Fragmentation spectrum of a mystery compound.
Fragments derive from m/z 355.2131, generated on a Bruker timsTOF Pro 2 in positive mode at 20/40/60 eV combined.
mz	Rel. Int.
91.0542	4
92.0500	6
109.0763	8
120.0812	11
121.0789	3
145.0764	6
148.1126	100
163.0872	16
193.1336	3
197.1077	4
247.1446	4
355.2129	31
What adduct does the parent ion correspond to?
[M+H]+
Identify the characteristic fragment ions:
91.0542 = benzyl/tropylium
Formula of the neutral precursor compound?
C20H26N4O2
Rings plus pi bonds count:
10
Which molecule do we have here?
3-{2-[ethyl(methyl)amino]-2-phenylacetamido}-N-(6-methylpyridin-2-yl)propanamide
Give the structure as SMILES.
CCN(C)C(C(=O)NCCC(=O)Nc1cccc(C)n1)c1ccccc1
